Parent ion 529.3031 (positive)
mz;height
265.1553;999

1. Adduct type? [2M+H]+
2. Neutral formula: C14H20N2O3
3. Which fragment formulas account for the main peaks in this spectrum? 265.1553 C14H21N2O3+
4. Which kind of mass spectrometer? Bruker timsTOF Pro 2
5. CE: 20 eV
6. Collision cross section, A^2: 219.8
